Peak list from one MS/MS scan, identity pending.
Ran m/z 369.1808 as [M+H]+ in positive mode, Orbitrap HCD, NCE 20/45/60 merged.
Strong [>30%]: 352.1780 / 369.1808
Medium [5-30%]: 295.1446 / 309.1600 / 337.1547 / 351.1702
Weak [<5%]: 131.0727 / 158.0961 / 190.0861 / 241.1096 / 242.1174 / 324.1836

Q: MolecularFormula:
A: C21H24N2O4
Q: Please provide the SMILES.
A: COc1cc2c(cc1OC)N1C(=O)CC34C=CC[N+]5([O-])CCC2C(CC3)C145
